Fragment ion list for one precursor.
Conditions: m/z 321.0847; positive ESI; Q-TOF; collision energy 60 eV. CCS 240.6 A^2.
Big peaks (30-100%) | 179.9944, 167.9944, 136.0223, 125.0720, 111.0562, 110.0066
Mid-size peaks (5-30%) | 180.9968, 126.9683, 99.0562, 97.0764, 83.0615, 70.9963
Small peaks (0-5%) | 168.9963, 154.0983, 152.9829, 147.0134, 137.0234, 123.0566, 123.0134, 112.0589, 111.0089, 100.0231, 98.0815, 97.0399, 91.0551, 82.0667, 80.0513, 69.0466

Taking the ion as [M+H]+, the neutral mass is 321.0847 - 1.0073 = 320.0774 Da.
81 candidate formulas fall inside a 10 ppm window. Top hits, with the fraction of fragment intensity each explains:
C11H17FN4O2S2 -0.9 ppm, 96%
C12H21N2O2PS2 -2.4 ppm, 94%
C14H16N4OS2 +2.7 ppm, 97%
Looks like C14H16N4OS2 is the answer: fragments fit, +2.7 ppm, RDBE 9.
Sub-formulas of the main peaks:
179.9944 C8H6NS2+, loss of C6H11N3O
167.9944 C7H6NS2+, loss of C7H11N3O
136.0223 C7H6NS+, loss of C7H11N3OS
111.0562 C5H7N2O+, loss of C9H10N2S2
110.0066 C5H4NS+, loss of C9H13N3OS
Substructures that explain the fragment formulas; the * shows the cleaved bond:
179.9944 *Cc1cnc(-c2cccs2)s1
167.9944 *c1cnc(-c2cccs2)s1
The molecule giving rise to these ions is O=C1NCC2CN(Cc3cnc(-c4cccs4)s3)CCN12 (C14H16N4OS2).
